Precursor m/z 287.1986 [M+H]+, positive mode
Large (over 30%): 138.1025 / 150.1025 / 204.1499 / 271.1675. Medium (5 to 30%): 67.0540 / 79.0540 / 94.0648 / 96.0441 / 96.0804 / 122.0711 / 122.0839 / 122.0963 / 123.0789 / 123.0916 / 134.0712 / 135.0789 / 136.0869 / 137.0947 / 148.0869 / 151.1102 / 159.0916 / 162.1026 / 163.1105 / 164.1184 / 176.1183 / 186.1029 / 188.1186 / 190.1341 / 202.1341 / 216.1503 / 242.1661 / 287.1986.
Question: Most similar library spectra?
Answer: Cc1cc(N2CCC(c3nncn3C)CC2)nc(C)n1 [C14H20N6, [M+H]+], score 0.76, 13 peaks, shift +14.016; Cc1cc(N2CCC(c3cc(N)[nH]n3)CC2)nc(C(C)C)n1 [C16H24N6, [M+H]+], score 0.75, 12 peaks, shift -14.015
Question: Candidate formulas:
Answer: C12H23FN6O (-1.4 ppm), C17H25F3 (+1.7 ppm), C15H22N6 (+2.5 ppm), C14H27ClN4 (-3.8 ppm); 5 CHNOPSFCl formulas within 5 ppm
Question: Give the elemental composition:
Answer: C15H22N6
Question: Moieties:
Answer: piperidine; pyrimidine
Question: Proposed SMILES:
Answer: Cc1nc(C2CCCN(c3cc(C(C)C)ncn3)C2)n[nH]1
Question: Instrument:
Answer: Orbitrap ID-X
Question: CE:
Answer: NCE 60
